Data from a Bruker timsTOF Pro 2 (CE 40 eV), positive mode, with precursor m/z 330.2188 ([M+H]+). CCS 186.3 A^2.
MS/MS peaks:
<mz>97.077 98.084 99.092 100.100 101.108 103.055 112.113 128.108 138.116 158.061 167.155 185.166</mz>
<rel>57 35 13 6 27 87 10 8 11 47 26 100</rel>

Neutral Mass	329.2103
Precursor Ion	C19H28N3O2+
Fragments	185.166 C10H21N2O+; 158.061 C10H8NO+; 101.108 C5H13N2+; 98.084 C5H10N2+; 97.077 C5H9N2+
Formula	C19H27N3O2
Rdbe	8
Groups	alcohol; tertiary amine; benzene ring; piperazine
Smiles	CCC(C)(O)CN1CCN(Cc2nc(-c3ccccc3)co2)CC1
Name	2-methyl-1-{4-[(4-phenyl-1,3-oxazol-2-yl)methyl]piperazin-1-yl}butan-2-ol
